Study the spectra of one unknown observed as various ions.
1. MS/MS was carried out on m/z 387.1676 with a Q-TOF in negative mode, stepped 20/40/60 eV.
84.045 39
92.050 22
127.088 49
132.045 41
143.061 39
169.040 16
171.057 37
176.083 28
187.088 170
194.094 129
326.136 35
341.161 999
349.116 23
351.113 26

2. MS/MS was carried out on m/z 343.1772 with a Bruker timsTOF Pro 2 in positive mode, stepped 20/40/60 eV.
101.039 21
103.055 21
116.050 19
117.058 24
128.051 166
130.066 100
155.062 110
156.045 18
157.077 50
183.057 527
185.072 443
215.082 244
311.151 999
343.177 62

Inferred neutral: 342.1694 from 387.1676 as [M+HCOO]-; 342.1699 from 343.1772 as [M+H]+
Composition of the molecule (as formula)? C18H22N4O3
Determine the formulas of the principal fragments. from the [M+H]+ precursor, 311.151 C17H19N4O2+; 215.082 C12H11N2O2+; 185.072 C11H9N2O+; 183.057 C11H7N2O+; 128.051 C9H6N+
Structure, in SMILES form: COCc1c(C(=O)N2CC(C)C(C(N)=O)C2)cnn1-c1ccccc1
